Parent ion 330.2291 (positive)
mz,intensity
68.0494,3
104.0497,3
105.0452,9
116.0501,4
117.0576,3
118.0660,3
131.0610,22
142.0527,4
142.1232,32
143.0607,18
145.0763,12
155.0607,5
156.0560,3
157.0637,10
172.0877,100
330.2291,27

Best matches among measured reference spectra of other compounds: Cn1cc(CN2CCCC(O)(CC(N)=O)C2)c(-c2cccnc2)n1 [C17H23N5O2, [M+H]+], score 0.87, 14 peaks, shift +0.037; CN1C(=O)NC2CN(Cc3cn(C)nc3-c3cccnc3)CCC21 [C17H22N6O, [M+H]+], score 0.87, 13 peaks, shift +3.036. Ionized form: [M+H]+. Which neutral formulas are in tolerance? C18H27N5O (+0.8 ppm), C15H28FN5O2 (-2.7 ppm), C13H27F4N5 (+4.8 ppm), C15H31N5OS (-9.4 ppm), C10H28FN7O4 (+9.5 ppm); 12 CHNOPSFCl formulas within 10 ppm. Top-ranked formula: C18H27N5O. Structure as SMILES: Cn1cc(CNCC2CCN(CCO)CC2)c(-c2cccnc2)n1. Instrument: Bruker timsTOF Pro 2. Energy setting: 20/40/60 eV combined. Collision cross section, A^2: 176.6.
